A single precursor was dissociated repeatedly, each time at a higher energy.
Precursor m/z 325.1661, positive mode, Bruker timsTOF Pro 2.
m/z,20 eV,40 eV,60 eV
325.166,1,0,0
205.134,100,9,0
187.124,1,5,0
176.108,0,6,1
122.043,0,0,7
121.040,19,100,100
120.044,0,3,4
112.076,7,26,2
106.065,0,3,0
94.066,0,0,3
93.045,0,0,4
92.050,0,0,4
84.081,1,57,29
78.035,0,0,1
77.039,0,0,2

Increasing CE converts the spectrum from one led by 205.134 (C12H17N2O+) to one led by 121.040 (C6H5N2O+).
The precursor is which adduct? [M+H]+. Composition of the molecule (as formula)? C18H20N4O2. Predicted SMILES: O=C(Nc1ccccc1)C1CCCN(C(=O)Nc2ccncc2)C1. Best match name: N3-phenyl-N1-(pyridin-4-yl)piperidine-1,3-dicarboxamide.
